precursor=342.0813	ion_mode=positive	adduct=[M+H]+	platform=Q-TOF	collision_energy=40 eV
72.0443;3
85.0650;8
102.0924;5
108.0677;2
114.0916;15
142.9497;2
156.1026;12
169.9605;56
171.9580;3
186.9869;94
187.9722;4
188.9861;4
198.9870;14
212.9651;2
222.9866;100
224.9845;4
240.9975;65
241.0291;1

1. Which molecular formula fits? C14H20BrN3O2
2. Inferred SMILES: c1cc(Br)c(C)nc1NC(=O)CCNC(=O)C(C)(C)C
3. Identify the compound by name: N-{2-[(5-bromo-6-methylpyridin-2-yl)carbamoyl]ethyl}-2,2-dimethylpropanamide
